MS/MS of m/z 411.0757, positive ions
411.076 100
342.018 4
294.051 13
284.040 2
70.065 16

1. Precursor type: [M+H]+
2. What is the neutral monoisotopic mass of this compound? 410.0683
3. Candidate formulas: C17H22ClF2O3PS (+0.1 ppm), C19H14N4O5S (-0.2 ppm), C17H16F2N4O2S2 (+0.4 ppm), C14H12ClF5N6O (+0.7 ppm), C12H11F5N8OS (-3.0 ppm); 124 CHNOPSFCl formulas within 5 ppm
4. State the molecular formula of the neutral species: C17H16F2N4O2S2
5. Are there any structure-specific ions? 70.065 = pyrrolinium (proline/pyrrolidine immonium)
6. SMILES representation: O=S(=O)(c1cccn2c(SCc3cc(F)cc(F)c3)nnc12)N1CCCC1
7. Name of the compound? 1-[(3-{[(3,5-DIFLUOROPHENYL)METHYL]SULFANYL}-[1,2,4]TRIAZOLO[4,3-A]PYRIDIN-8-YL)SULFONYL]PYRROLIDINE
8. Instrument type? Orbitrap ID-X
9. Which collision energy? NCE 20
